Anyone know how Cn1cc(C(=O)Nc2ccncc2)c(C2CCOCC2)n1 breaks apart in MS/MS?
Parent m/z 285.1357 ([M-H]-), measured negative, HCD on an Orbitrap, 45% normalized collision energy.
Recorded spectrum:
S (30-100%): 41.998 [CNO-], 93.046 [C5H5N2-], 119.025 [C6H3N2O-], 285.137
